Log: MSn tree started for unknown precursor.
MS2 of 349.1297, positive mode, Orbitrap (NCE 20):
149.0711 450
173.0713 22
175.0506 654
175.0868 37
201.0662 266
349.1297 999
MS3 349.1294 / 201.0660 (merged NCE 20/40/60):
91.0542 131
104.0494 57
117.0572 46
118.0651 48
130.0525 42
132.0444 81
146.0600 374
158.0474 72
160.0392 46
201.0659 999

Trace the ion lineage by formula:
C19H17N4O3+, minus C8H8N2O gives C11H9N2O2+
Precursor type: [M+H]+. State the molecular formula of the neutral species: C19H16N4O3. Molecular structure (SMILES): c1(=O)[nH]c2ccc(C(=O)Nc3ccc(C)c(-c4ncco4)c3)cc2n1C.
